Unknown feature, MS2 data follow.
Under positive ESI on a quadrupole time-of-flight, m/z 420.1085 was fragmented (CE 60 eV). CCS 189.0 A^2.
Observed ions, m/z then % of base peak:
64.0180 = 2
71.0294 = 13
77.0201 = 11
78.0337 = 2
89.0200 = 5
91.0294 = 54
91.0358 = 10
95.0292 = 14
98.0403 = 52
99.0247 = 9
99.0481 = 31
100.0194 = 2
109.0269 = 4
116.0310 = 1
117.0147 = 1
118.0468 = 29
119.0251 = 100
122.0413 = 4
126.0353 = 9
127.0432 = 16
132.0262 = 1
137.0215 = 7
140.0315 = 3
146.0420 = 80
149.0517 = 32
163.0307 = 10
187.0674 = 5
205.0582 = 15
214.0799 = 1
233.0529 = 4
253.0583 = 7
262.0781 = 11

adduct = [M+H]+
formula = C19H13F4N5O2
smiles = N#Cc1ccc(C(=O)N2CCC(c3nc(-c4cccc(F)c4)no3)(C(F)(F)F)C2)[nH]1
